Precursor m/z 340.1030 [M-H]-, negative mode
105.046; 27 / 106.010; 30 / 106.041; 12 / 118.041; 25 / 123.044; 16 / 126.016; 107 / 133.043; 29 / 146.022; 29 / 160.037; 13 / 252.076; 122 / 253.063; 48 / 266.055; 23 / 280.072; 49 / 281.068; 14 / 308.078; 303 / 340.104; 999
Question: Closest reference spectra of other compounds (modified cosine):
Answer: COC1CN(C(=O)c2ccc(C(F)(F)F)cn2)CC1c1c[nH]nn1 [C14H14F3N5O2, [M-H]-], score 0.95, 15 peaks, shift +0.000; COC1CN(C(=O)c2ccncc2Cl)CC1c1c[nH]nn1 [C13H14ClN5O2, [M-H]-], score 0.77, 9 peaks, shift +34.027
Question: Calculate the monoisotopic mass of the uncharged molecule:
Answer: 341.1100
Question: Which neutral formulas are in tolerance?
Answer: C14H14F3N5O2 (+0.9 ppm), C8H16F5N5O4 (-5.8 ppm), C7H19F4N7S2 (+6.8 ppm), C20H12FN5 (+7.6 ppm); 66 CHNOPSFCl formulas within 10 ppm
Question: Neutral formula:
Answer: C14H14F3N5O2
Question: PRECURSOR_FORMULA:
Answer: C14H13F3N5O2-
Question: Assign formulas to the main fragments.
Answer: 308.078 C13H9F3N5O-; 253.063 C12H8F3N2O-; 126.016 C6H2F2N-
Question: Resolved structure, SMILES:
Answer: COC1CN(C(=O)c2cccc(C(F)(F)F)n2)CC1c1c[nH]nn1
Question: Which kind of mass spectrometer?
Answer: Bruker timsTOF Pro 2
Question: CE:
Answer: stepped 20/40/60 eV
Question: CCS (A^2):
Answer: 175.5
